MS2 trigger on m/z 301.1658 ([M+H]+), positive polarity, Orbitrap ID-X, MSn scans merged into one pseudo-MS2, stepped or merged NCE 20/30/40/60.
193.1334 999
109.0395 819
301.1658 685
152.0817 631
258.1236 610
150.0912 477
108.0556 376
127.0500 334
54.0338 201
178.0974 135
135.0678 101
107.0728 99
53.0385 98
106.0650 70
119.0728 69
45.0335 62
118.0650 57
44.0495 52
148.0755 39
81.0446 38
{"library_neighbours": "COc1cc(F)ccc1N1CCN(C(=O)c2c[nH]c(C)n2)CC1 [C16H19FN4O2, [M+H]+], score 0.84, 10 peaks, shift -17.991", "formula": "C16H20N4O2", "groups": "amide; methoxy; aniline nitrogen; benzene ring; piperazine; pyrazole", "smiles": "C1CN(c2cccc(OC)c2)CCN1C(=O)c1[nH]ncc1C"}
